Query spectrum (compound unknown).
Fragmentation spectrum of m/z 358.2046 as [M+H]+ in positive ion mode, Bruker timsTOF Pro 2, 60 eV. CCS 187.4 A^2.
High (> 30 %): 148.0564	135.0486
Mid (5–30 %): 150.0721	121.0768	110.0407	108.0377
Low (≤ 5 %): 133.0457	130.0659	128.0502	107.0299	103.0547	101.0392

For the [M+H]+ case the neutral comes to 358.2046 - 1.0073 = 357.1973 Da.
Taking C19H24FN5O from the 38 candidates at 10 ppm (+2.3 ppm error, RDBE 10).
Major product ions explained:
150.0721 C9H9FN+, loss of C10H16N4O
148.0564 C9H7FN+, loss of C10H18N4O
135.0486 C8H6FN+, loss of C11H19N4O
133.0457 C9H6F+, loss of C10H19N5O
110.0407 C6H5FN+, loss of C13H20N4O
108.0377 C7H5F+, loss of C12H20N5O
Annotation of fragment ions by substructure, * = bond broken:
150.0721 *C(c1cncc(F)c1)C1CC1
148.0564 *C(c1cncc(F)c1)C1CC1
110.0407 *C(*)c1cncc(F)c1
The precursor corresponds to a C19H24FN5O species with structure CN1C(=O)CC(CNC(c2cncc(F)c2)C2CC2)C1c1cnn(C)c1.
